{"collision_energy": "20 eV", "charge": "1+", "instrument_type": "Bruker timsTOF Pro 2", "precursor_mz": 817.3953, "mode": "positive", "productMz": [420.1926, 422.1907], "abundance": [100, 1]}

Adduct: [2M+Na]+
Formula: C19H31N3O4S
